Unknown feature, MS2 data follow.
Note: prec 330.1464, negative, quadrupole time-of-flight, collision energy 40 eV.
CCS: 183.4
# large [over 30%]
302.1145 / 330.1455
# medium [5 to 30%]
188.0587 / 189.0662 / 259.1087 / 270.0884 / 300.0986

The [M-H]- assignment implies a neutral mass of 330.1464 + 1.0073 = 331.1537 Da.
Against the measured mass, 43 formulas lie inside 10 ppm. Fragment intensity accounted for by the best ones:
C9H23ClFN7O3 +0.6 ppm, 84%
C10H21N9O2S -0.7 ppm, 100%
C17H21N3O4 +1.4 ppm, 100%
C9H25N5O6S +3.4 ppm, 100%
Parsimony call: C17H21N3O4 (+1.4 ppm, RDBE 9) beats C10H21N9O2S, which covers the fragments equally but needs more heteroatom kinds.
Given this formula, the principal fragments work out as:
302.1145 C15H16N3O4-, loss of ethylene (C2H4)
300.0986 C15H14N3O4-, loss of C2H6
270.0884 C14H12N3O3-, loss of C3H8O
259.1087 C14H15N2O3-, loss of C3H5NO
189.0662 C10H9N2O2-, loss of C7H11NO2
188.0587 C10H8N2O2-, loss of C7H12NO2
Likely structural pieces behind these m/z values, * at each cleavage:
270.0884 *C(CC)N(*)C(=O)c1ccc2c(=O)n(CC)c(=O)[nH]c2c1
189.0662 *c1ccc2c(=O)n(CC)c(=O)[nH]c2c1
188.0587 *c1ccc2c(=O)n(CC)c(=O)[nH]c2c1
Name: 3-ethyl-7-(3-ethylmorpholine-4-carbonyl)-1,2,3,4-tetrahydroquinazoline-2,4-dione; Formula: C17H21N3O4; SMILES: C(C)n1c(=O)[nH]c2cc(C(=O)N3CCOCC3CC)ccc2c1=O
